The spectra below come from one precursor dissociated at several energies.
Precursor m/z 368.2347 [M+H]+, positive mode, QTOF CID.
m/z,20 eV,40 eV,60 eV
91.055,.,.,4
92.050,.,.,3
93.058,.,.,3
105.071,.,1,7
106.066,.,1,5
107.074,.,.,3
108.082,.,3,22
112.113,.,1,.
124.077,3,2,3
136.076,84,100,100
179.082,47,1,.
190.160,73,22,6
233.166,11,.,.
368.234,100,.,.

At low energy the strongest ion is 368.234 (C22H30N3O2+), but at high energy 136.076 (C8H10NO+) outgrows it.
FRAGMENTS	233.166 C14H21N2O+; 190.160 C13H20N+; 179.082 C9H11N2O2+; 136.076 C8H10NO+; 108.082 C7H10N+
FORMULA	C22H29N3O2
SMILES	Cc1ccc(CNC(=O)N2CCCC(C)(c3ccccc3)CC2)c(=O)n1C
